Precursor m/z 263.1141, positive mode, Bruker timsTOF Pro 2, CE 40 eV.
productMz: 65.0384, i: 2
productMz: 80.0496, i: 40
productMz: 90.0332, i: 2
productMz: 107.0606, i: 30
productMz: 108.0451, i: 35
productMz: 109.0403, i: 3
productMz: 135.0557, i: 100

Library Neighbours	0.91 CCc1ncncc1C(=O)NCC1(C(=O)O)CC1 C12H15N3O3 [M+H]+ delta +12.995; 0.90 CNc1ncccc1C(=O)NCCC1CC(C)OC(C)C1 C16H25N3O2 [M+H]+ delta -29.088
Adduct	[M+H]+
Neutral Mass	262.1066
Candidate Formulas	C12H14N4O3 (+0.9 ppm), C11H18O7 (+6.0 ppm), C6H16F2N4O5 (-7.8 ppm); 16 CHNOPSFCl formulas within 10 ppm
Formula	C12H14N4O3
Name	N-(2,6-dioxopiperidin-3-yl)-4-ethylpyrimidine-5-carboxamide
Smiles	CCc1ncncc1C(=O)NC1CCC(=O)NC1=O
